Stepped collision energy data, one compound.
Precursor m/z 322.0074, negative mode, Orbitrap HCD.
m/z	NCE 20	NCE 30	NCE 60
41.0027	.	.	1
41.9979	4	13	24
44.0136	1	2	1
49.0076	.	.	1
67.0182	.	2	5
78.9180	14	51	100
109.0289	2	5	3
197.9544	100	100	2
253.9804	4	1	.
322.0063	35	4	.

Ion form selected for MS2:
[M-H]-
Based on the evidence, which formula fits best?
C14H14BrNO3
Proposed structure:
O=C(NCCC(O)c1ccoc1)c1cccc(Br)c1
